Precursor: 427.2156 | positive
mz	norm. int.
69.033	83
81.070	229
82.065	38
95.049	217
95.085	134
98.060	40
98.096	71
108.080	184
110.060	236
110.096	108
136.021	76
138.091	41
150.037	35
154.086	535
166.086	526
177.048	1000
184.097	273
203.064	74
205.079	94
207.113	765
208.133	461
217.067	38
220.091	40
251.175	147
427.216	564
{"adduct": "[M+H]+", "candidate_formulas": "C18H31ClN8S (+0.5 ppm), C23H30N4O2S (-1.5 ppm), C25H31ClN2O2 (+2.2 ppm), C23H27FN4O3 (+3.8 ppm); 60 CHNOPSFCl formulas within 5 ppm", "formula": "C23H30N4O2S", "fragments": "208.133 C12H18NO2+; 207.113 C11H15N2O2+; 177.048 C9H9N2S+; 166.086 C9H12NO2+; 154.086 C8H12NO2+; 110.060 C6H8NO+; 95.049 C6H7O+; 81.070 C6H9+", "smiles": "O=C1C2CCCCC2C(=O)N1CCCCN1CCN(c2nsc3ccccc23)CC1", "name": "Perospirone", "instrument": "Orbitrap ID-X", "collision_energy": "NCE 20/45/60 merged"}
